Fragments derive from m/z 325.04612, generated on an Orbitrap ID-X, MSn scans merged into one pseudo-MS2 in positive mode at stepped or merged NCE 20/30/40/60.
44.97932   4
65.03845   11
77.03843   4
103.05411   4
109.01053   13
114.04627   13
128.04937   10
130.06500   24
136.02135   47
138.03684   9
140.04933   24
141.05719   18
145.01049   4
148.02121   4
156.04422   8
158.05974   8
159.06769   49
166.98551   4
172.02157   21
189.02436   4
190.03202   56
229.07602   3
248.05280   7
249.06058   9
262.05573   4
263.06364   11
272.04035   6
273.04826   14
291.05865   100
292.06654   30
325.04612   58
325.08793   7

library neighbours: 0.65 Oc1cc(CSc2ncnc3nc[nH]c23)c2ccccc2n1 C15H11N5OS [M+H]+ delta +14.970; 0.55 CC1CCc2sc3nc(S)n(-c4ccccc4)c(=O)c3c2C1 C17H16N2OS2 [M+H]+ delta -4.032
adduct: [M+H]+
neutral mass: 324.0391
formula: C17H12N2OS2
precursor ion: C17H13N2OS2+
smiles: O=c1cc(CSc2nc3ccccc3s2)c2ccccc2[nH]1
